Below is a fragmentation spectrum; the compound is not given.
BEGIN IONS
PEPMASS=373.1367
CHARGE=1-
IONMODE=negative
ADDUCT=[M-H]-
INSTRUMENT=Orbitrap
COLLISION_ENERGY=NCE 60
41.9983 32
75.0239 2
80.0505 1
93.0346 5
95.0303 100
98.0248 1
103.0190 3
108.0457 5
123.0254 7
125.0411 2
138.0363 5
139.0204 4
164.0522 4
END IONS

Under [M-H]-, neutral M equals 373.1367 + 1.0073 = 374.1440 Da.
Of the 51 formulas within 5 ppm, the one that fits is C20H20F2N2O3 (-0.6 ppm, RDBE 11).
Formulas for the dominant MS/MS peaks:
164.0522 C9H7FNO-, loss of C11H12FNO2
138.0363 C7H5FNO-, loss of C13H14FNO2
123.0254 C7H4FO-, loss of C13H15FN2O2
108.0457 C6H6NO-, loss of C14H13F2NO2
95.0303 C6H4F-, loss of C14H15FN2O3
93.0346 C6H5O-, loss of C14H14F2N2O2
41.9983 CNO-, loss of C19H19F2NO2; cyanate
Structure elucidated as O=C(NOCc1ccc(F)cc1)C1CCCN(C(=O)c2ccc(F)cc2)C1; its formula is C20H20F2N2O3.
